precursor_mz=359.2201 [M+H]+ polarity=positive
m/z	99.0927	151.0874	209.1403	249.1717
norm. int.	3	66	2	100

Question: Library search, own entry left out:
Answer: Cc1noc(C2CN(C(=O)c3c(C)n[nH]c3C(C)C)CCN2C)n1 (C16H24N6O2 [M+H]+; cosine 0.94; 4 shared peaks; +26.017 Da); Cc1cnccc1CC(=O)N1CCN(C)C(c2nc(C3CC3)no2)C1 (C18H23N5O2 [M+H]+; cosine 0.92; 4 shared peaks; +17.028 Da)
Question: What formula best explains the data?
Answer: C18H26N6O2
Question: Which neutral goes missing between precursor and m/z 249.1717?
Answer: C5H6N2O
Question: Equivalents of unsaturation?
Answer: 9
Question: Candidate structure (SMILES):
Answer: Cc1n[nH]c(C(C)C)c1C(=O)N1CCN(C)C(c2nc(C3CC3)no2)C1
Question: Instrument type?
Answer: Bruker timsTOF Pro 2
Question: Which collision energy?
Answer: 20 eV
Question: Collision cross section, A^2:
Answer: 182.5
